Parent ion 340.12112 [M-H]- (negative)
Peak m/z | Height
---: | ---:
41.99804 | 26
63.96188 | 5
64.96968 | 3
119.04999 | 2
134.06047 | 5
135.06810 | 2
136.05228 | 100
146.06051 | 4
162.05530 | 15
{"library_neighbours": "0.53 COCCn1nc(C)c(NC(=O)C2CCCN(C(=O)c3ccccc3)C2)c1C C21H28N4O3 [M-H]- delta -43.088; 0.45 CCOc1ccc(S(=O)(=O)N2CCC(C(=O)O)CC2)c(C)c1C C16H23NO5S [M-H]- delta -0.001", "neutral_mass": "341.1297", "candidate_formulas": "C12H16F5N5O (+2.6 ppm), C16H23NO5S (-3.8 ppm), C12H19N7O3S (+4.1 ppm); 28 CHNOPSFCl formulas within 5 ppm", "formula": "C16H23NO5S", "groups": "amide, methoxy, sulfonamide, benzene ring", "smiles": "C1CCOCCC1C(=O)NS(=O)(=O)c1ccc(OC)c(C)c1C", "instrument": "Orbitrap ID-X", "collision_energy": "60% (normalized)"}
